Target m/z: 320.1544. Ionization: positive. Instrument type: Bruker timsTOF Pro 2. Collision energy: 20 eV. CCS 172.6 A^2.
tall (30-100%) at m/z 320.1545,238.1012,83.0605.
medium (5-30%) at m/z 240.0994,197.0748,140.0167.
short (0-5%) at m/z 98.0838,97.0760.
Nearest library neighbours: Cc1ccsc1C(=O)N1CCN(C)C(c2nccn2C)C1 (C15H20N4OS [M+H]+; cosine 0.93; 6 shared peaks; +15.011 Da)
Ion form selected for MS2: [M+H]+
Neutral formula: C15H21N5OS
Formula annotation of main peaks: 238.1012 C11H16N3OS+, 197.0748 C9H13N2OS+, 140.0167 C6H6NOS+, 98.0838 C5H10N2+, 97.0760 C5H9N2+, 83.0605 C4H7N2+
Total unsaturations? 8
Structure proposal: c1cnc(C2CN(C(=O)c3sc(C)nc3C)CCN2C)n1C
